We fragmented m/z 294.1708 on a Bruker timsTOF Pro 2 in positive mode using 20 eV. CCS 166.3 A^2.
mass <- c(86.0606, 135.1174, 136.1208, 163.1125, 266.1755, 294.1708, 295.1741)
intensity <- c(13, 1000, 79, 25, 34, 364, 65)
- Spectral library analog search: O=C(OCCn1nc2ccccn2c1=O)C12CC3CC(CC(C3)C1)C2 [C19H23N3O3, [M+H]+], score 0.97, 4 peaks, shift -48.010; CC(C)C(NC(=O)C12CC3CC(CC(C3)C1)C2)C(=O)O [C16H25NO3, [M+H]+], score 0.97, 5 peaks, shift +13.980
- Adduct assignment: [M+H]+
- Exact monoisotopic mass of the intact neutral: 293.1627
- Formula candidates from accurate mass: C9H23N7O2S (+0.4 ppm), C13H24FNO5 (-1.1 ppm), C17H19N5 (-1.8 ppm), C16H23NO4 (+2.8 ppm), C11H24ClN5O2 (+5.7 ppm); 15 CHNOPSFCl formulas within 10 ppm
- Which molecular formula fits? C16H23NO4
- Report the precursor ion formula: C16H24NO4+
- From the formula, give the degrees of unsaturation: 6
- Any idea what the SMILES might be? O=C(O)C1CC(O)CN1C(=O)C12CC3CC(CC(C3)C1)C2
